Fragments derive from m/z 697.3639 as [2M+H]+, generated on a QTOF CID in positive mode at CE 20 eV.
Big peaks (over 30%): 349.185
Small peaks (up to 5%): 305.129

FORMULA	C15H23F3N4O2
